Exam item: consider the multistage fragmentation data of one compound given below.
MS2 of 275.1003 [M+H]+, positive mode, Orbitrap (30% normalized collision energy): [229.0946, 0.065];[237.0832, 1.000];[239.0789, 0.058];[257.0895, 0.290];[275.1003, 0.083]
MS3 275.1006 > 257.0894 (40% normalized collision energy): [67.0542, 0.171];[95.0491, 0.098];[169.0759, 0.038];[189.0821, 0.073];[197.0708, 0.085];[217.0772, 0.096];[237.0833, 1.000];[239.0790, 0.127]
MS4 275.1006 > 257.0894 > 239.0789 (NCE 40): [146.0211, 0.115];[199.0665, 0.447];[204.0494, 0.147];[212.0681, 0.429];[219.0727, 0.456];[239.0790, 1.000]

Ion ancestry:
C12H14F3N2O2+ -(H2O)-> C12H12F3N2O+ -(H2O)-> C12H10F3N2+
Which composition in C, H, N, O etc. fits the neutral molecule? C12H13F3N2O2
Connectivity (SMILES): CC1CN(c2ncccc2C(F)(F)F)CC1C(=O)O
